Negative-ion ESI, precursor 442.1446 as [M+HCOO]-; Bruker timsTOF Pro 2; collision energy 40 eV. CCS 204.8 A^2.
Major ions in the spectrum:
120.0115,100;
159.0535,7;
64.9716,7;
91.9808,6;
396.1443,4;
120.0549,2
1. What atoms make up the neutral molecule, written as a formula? C21H23N3O3S
2. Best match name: 1-benzyl-N-[2-(1,1-dioxo-1lambda6,2-thiazolidin-2-yl)ethyl]-1H-indole-3-carboxamide
3. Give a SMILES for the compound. O=C(NCCN1CCCS1(=O)=O)c1cn(Cc2ccccc2)c2ccccc12
